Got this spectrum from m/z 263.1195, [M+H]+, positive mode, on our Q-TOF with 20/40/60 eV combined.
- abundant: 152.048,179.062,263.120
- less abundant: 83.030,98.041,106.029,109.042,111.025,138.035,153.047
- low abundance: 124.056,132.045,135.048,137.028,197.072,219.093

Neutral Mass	262.1118
Formula	C14H15FN2O2
Groups	aniline nitrogen; benzene ring; aryl fluoride
Smiles	Fc1cccc2oc(N3CCOCC4(CC4)C3)nc12
